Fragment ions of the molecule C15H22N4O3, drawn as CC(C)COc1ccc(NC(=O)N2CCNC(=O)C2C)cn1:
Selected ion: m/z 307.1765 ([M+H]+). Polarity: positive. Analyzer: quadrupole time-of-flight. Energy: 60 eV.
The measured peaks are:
+++ (over 30%) at m/z 119.0244,137.0350.
++ (5 to 30%) at m/z 76.0189,91.0297.
+ (up to 5%) at m/z 109.0409,113.0717.
